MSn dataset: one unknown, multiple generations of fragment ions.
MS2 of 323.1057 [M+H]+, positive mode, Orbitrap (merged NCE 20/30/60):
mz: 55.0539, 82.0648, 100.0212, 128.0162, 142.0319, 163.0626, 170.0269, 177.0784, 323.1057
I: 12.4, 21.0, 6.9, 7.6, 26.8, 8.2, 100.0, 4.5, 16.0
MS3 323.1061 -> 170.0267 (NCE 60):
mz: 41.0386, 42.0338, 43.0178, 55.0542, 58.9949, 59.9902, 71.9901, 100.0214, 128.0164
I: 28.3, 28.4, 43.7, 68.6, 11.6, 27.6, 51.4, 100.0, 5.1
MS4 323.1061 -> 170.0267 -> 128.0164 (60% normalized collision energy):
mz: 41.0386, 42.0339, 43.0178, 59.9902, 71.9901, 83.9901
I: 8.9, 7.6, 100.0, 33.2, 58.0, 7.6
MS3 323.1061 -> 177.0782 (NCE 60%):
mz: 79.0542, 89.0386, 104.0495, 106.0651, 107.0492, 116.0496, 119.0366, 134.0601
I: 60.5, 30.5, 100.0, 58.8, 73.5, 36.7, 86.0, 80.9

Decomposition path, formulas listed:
C15H19N2O4S+ -(C8H11NO2)-> C7H8NO2S+ -(C2H2O)-> C5H6NOS+
C15H19N2O4S+ -(C5H8NO2S)-> C10H11NO2+
State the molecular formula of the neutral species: C15H18N2O4S. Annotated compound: N-(3,4-dimethoxyphenyl)-2-[(4,5-dimethyl-1,3-oxazol-2-yl)sulfanyl]acetamide. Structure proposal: COc1ccc(NC(=O)CSc2nc(C)c(C)o2)cc1OC.
